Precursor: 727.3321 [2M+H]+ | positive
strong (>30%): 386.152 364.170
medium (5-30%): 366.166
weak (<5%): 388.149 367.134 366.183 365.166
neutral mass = 363.1617
formula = C18H25N3O3S
precursor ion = C36H51N6O6S2+
instrument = Bruker timsTOF Pro 2
collision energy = 20 eV
ccs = 266.3
